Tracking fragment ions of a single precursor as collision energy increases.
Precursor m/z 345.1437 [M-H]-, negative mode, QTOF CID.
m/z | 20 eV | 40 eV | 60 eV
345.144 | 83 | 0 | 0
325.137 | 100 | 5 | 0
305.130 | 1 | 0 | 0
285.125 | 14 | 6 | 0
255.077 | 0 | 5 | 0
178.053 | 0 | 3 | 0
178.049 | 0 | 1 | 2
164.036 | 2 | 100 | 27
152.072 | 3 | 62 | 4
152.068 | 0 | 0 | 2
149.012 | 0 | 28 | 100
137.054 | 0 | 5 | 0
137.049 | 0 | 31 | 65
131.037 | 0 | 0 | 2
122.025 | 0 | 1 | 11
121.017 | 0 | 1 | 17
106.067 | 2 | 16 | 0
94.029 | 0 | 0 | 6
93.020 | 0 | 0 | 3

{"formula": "C16H21F3N2O3", "smiles": "COc1cc(NC(=O)CN2CCCC(C(F)(F)F)C2)cc(OC)c1"}
